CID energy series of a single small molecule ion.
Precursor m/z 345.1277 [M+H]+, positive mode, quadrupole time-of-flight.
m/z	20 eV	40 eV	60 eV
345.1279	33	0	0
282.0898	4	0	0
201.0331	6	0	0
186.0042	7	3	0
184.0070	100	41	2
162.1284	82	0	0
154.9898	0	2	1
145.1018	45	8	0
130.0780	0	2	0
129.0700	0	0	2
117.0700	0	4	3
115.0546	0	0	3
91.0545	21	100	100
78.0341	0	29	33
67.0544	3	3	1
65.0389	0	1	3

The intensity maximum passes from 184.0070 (C7H6NO3S+) at low energy to 91.0545 (C7H7+) at high energy.
- Which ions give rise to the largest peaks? 184.0070 C7H6NO3S+, 162.1284 C11H16N+, 145.1018 C11H13+, 91.0545 C7H7+, 78.0341 C5H4N+
- Formula: C18H20N2O3S
- Can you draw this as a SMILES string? O=C(CS(=O)(=O)c1ccccn1)NCC1(c2ccccc2)CCC1
